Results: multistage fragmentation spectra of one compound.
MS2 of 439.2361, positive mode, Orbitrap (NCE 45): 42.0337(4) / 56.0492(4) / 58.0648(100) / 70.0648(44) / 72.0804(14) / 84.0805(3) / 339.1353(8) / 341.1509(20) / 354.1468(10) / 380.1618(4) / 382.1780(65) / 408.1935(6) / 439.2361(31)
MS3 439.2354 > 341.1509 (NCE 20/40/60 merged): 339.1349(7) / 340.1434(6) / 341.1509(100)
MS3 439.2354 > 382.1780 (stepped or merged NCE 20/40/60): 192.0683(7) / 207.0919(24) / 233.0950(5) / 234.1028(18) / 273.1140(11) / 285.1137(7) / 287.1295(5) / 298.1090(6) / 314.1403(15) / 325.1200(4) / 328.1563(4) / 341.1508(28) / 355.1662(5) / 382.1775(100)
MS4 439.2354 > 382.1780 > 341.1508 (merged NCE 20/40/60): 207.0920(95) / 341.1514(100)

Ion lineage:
C25H27N8+ -(C5H10N2)-> C20H17N6+
C25H27N8+ -(C3H7N)-> C22H20N7+ -(C2H3N)-> C20H17N6+
- Adduct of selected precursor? [M+H]+
- Top-ranked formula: C25H26N8
- Which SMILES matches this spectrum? N1(C)CCN(c2ccc(-c3cnc4[nH]c5c(C)nc(-c6cnn(C)c6)nc5c4c3)cc2)CC1
